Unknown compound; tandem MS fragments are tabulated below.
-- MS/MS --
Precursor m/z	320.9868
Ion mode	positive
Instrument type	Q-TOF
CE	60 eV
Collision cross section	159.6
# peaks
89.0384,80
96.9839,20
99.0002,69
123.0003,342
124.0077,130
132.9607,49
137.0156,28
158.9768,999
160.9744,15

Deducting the [M+H]+ adduct from the precursor gives 320.9868 - 1.0073 = 319.9795 Da.
Mass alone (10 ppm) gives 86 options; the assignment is C11H10Cl2N2O3S, error +1.9 ppm, RDBE 7.
Assign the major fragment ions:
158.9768 C7H5Cl2+, loss of C4H6N2O3S
123.0003 C7H4Cl+, loss of C4H7ClN2O3S
89.0384 C7H5+, loss of C4H6Cl2N2O3S
Fragment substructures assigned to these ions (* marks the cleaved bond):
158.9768 *Cc1c(Cl)cccc1Cl
The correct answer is 5-{[(2,6-dichlorophenyl)methanesulfonyl]methyl}-3-methyl-1,2,4-oxadiazole, C11H10Cl2N2O3S, SMILES Cc1noc(CS(=O)(=O)Cc2c(Cl)cccc2Cl)n1.
